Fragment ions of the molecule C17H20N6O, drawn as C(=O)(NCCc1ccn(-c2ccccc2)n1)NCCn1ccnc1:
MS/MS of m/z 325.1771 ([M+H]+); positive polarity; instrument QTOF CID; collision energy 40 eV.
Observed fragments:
strong (>30%): 171.0924
medium (5-30%): 112.0760 84.0810
weak (<5%): 257.1403 214.0984 144.0813 87.0556
